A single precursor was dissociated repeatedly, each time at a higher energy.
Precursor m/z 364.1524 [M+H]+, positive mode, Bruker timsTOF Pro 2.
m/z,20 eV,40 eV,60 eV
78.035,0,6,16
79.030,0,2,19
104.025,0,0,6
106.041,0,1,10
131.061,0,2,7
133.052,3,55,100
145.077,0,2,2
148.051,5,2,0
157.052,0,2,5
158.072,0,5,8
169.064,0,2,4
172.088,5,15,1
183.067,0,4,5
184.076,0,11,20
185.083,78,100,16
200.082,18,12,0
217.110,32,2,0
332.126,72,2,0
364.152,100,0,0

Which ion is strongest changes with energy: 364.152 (C18H18N7O2+) at the low end, 133.052 (C6H5N4+) at the high end.
{"fragments": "332.126 C17H14N7O+; 217.110 C11H13N4O+; 200.082 C11H10N3O+; 185.083 C10H9N4+; 172.088 C10H10N3+; 133.052 C6H5N4+; 79.030 C4H3N2+; 78.035 C5H4N+", "formula": "C18H17N7O2", "smiles": "COC1(c2nc(-c3ccccn3)no2)CCN(c2nccnc2C#N)CC1"}
